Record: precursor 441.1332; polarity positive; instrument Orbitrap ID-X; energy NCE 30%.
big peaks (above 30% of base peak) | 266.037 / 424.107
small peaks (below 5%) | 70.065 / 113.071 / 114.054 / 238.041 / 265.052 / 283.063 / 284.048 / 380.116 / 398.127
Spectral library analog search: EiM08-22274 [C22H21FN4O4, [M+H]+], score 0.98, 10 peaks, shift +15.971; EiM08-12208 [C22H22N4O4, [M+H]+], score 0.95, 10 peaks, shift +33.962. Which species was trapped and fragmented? [M+H]+. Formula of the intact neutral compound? C22H21ClN4O4. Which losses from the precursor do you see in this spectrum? H3N (ammonia) to 424.107. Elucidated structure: c1cc(-c2cc(C(=O)NC(CCCNC(N)=O)C(=O)O)c3ccccc3n2)ccc1Cl. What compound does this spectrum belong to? EiM08-22269.
